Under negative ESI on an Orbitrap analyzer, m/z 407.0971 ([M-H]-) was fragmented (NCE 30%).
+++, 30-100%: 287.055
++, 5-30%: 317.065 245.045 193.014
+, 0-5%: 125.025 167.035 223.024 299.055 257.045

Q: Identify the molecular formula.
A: C19H20O10
Q: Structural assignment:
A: O=C(c1ccc(O)cc1)c1c(O)cc(O)c(C2OC(CO)C(O)C(O)C2O)c1O
Q: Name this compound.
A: Iriflophenone 3-C-glucoside
